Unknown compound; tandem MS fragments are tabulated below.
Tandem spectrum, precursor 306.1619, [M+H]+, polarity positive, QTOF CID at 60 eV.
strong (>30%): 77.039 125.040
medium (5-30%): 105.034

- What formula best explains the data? C16H20FN3O2
- SMILES: CCOc1ccc(CN2CCC(c3nc(C)no3)C2)cc1F
